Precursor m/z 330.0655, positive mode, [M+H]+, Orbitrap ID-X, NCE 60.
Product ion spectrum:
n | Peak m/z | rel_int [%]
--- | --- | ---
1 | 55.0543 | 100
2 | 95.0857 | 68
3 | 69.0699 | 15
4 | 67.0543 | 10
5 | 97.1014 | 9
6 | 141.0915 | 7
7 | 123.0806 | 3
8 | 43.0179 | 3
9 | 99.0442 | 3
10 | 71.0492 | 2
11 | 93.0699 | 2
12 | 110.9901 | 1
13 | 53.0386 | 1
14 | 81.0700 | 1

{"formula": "C15H17Cl2NO3", "smiles": "CC1CC(CC(C)C(=O)Nc2cc(Cl)ccc2Cl)C(=O)O1"}
